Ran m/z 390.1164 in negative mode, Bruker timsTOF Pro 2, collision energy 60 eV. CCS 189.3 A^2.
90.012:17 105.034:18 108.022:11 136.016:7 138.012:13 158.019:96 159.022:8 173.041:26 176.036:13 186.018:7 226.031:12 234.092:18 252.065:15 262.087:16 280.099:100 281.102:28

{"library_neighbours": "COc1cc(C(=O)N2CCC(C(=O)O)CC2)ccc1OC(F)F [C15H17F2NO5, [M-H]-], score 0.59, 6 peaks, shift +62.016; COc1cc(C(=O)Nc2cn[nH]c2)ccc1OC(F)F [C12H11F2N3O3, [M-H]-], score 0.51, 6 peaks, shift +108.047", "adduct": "[M-H]-", "candidate_formulas": "C20H19F2NO5 (+1.4 ppm), C17H27Cl2N3OS (-3.9 ppm), C14H20F2N5O4P (+4.0 ppm), C10H23ClFN7O4S (+8.2 ppm); 129 CHNOPSFCl formulas within 10 ppm", "formula": "C20H19F2NO5", "precursor_ion": "C20H18F2NO5-", "smiles": "COc1cc(C(=O)N2C(C(=O)O)CCC2c2ccccc2)ccc1OC(F)F", "name": "(5S)-1-[4-(difluoromethoxy)-3-methoxybenzoyl]-5-phenylpyrrolidine-2-carboxylic acid"}
